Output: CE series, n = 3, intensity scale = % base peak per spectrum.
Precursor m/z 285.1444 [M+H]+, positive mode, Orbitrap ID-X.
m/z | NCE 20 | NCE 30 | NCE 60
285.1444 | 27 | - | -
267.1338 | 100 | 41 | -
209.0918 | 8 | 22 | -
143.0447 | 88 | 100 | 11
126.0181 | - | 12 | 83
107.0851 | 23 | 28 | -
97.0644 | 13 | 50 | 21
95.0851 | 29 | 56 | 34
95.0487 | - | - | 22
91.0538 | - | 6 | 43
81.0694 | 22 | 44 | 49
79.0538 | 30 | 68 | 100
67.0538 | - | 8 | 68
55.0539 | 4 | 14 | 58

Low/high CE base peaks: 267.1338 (C13H19N2O4+) / 79.0538 (C6H7+).
Q: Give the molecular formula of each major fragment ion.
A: 267.1338 C13H19N2O4+, 209.0918 C10H13N2O3+, 143.0447 C5H7N2O3+, 126.0181 C5H4NO3+, 107.0851 C8H11+, 97.0644 C6H9O+, 95.0851 C7H11+, 95.0487 C6H7O+
Q: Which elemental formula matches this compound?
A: C13H20N2O5
Q: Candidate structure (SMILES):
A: COc1cc(C(=O)NC(CCO)C2CCOCC2)on1
